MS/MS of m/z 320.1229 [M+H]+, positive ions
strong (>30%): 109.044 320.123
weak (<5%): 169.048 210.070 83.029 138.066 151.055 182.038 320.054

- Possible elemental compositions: C16H18FN3OS (+0.5 ppm), C11H21F3NO4P (-1.3 ppm), C11H18F5N3S (+4.6 ppm); 21 CHNOPSFCl formulas within 5 ppm
- Determine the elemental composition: C16H18FN3OS
- Formula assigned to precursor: C16H19FN3OS+
- For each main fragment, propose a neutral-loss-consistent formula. 109.044 C7H6F+
- Groups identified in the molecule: thioether; benzene ring; pyrimidine; aryl fluoride
- Candidate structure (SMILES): Cc1cc(=O)n(Cc2cccc(F)c2)c(N2CCSCC2)n1
- MS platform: Orbitrap ID-X
- Energy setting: NCE 15/20/45/60 merged
